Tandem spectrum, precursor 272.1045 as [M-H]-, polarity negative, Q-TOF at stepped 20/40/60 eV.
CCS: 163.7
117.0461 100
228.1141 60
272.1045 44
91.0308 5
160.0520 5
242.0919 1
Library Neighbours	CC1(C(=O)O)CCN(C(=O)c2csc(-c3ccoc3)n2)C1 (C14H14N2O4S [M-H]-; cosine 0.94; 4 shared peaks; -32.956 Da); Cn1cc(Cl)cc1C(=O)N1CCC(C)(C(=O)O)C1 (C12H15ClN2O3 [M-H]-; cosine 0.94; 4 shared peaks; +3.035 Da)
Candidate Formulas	C14H15N3O3 (+1.6 ppm), C8H21Cl2N5O (-2.0 ppm), C11H22ClF2NS (-4.3 ppm), C7H20FN5OS2 (+9.0 ppm), C10H21ClFNO4 (-9.3 ppm); 25 CHNOPSFCl formulas within 10 ppm
Formula	C14H15N3O3
Fragments	228.1141 C13H14N3O-, 160.0520 C8H6N3O-, 117.0461 C7H5N2-
Neutral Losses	CO2 (carbon dioxide) to 228.1141
Smiles	CC1(C(=O)O)CCN(C(=O)c2ccc3nccn3c2)C1
Name	1-{imidazo[1,2-a]pyridine-6-carbonyl}-3-methylpyrrolidine-3-carboxylic acid
